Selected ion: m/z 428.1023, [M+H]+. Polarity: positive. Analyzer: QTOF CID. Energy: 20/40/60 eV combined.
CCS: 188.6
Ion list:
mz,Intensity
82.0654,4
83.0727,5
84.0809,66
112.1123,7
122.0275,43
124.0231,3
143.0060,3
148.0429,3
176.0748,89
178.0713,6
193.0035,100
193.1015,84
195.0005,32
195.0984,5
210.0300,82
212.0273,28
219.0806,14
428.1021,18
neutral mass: 427.0944
precursor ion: C16H22ClF3N3O3S+
fragments: 176.0748 C7H14NO2S+, 122.0275 C3H8NO2S+, 84.0809 C5H10N+, 83.0727 C5H9N+, 82.0654 C5H8N+
diagnostic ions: 84.0809 = tetrahydropyridinium (piperidine type)
formula: C16H21ClF3N3O3S
rdbe: 6
groups: sulfonamide, urea, benzene ring, piperidine, trifluoromethyl, aryl chloride
smiles: CCS(=O)(=O)N1CCC(NC(=O)NCc2ccc(C(F)(F)F)cc2Cl)CC1
